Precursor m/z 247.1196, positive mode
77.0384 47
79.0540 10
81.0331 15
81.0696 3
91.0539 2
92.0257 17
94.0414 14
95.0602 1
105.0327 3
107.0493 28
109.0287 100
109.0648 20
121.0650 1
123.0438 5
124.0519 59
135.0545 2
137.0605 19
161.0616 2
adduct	[M+H]+
candidate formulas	C9H15FN4O3 (-2.0 ppm), C12H14N4O2 (+2.6 ppm), C7H15ClN8 (+6.1 ppm); 11 CHNOPSFCl formulas within 10 ppm
formula	C12H14N4O2
smiles	COc1ccc(OCc2nnnn2C2CC2)cc1
instrument	Bruker timsTOF Pro 2
collision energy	40 eV
ccs	157.0
